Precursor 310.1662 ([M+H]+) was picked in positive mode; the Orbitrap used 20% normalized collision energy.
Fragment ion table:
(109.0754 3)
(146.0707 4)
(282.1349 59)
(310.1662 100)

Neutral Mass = 309.1590
Candidate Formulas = C17H19N5O (-0.1 ppm), C13H24FNO6 (+0.5 ppm), C9H23N7O3S (+2.0 ppm), C12H19F4N5 (+4.1 ppm), C14H25F2NO2S (+4.9 ppm); 11 CHNOPSFCl formulas within 5 ppm
Formula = C17H19N5O
Fragments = 282.1349 C15H16N5O+; 146.0707 C8H8N3+
Neutral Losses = C2H4 (ethylene) to 282.1349
Smiles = Cc1nn(C)cc1Cc1nc(C2(c3ccncc3)CCC2)no1
